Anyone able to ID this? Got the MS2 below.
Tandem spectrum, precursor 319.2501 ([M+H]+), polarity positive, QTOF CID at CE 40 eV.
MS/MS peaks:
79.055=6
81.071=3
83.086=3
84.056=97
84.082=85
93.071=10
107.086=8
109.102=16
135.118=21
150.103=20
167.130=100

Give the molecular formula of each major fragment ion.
167.130 C8H15N4+; 150.103 C8H12N3+; 135.118 C10H15+; 109.102 C8H13+; 107.086 C8H11+; 93.071 C7H9+; 84.082 C5H10N+; 84.056 C3H6N3+
Q: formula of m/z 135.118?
C10H15+
Which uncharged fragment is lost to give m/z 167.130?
C10H16O
Write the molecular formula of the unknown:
C18H30N4O
Substructures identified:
amide, piperidine
What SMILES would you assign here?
Cc1nc(C2CCCCN2C(=O)CC(C)C2CCCCC2)n[nH]1
Annotated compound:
3-cyclohexyl-1-[2-(5-methyl-1H-1,2,4-triazol-3-yl)piperidin-1-yl]butan-1-one
